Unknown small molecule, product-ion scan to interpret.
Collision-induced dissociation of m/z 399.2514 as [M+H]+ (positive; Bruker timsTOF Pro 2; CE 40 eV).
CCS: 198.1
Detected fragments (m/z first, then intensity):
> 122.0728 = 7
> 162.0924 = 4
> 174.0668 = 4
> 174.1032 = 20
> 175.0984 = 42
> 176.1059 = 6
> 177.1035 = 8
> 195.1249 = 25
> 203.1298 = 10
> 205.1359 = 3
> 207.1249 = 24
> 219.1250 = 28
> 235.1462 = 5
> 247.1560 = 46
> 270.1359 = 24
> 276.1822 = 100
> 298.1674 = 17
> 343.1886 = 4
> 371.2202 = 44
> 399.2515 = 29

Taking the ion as [M+H]+, the neutral mass is 399.2514 - 1.0073 = 398.2441 Da.
formula_candidates=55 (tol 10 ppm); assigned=C21H30N6O2; error=+2.8 ppm; rdbe=10
The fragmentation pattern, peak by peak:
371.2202 C19H27N6O2+, loss of ethylene (C2H4)
276.1822 C14H22N5O+, loss of C7H9NO
270.1359 C14H16N5O+, loss of C7H15NO
247.1560 C13H19N4O+, loss of C8H12N2O
219.1250 C11H15N4O+, loss of C10H16N2O
195.1249 C9H15N4O+, loss of C12H16N2O
175.0984 C9H11N4+, loss of C12H20N2O2
Formula C21H30N6O2 - structure Cc1nc(C(=O)N(C)C)nc(N2CCC(NCc3cc(C4CCC4)on3)C2)c1C.
Chiral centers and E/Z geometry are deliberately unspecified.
